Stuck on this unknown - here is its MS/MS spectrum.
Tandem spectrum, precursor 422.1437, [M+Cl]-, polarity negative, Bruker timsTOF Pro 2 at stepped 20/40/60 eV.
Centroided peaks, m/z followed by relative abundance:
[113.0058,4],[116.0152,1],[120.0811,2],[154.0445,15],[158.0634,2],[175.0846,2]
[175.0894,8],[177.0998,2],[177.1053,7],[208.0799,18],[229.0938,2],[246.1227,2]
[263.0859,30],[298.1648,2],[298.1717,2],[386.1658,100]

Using [M+Cl]-, the arithmetic 422.1437 - 34.9694 gives 387.1743 Da for M.
formula_candidates=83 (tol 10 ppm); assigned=C19H25N5O2S; error=+3.6 ppm; rdbe=10
How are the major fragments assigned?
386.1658 C19H24N5O2S-, loss of hydrogen chloride (ClH)
263.0859 C13H15N2O2S-, loss of C6H10ClN3
154.0445 C6H8N3S-, loss of C13H17ClN2O2
Fragment-to-structure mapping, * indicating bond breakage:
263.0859 *SC(C)C(=O)NCC(=O)Nc1c(C)cccc1C
154.0445 *Sc1nnc(C)n1CC=C
ID: C=CCn1c(C)nnc1SC(C)C(=O)NCC(=O)Nc1c(C)cccc1C  FORMULA: C19H25N5O2S
Stereochemistry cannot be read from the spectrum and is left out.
